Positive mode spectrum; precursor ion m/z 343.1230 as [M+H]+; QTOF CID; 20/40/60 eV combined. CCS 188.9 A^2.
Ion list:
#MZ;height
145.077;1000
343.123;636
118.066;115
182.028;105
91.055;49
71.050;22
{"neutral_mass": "342.1150", "precursor_ion": "C17H19N4O2S+", "formula": "C17H18N4O2S", "rdbe": "11", "smiles": "n1c(CNC(=O)c2csc(C3CCCO3)n2)[nH]c2ccc(C)cc12"}
